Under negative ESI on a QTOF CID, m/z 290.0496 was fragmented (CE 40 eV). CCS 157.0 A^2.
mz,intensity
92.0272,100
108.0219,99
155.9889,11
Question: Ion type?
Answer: [M-H]-
Question: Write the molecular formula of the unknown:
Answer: C14H13NO4S
Question: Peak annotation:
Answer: 155.9889 C6H4O3S-; 92.0272 C6H4O-
Question: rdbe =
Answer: 9
Question: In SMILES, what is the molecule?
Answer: NC(=O)c1cccc(CS(=O)(=O)c2ccc(O)cc2)c1
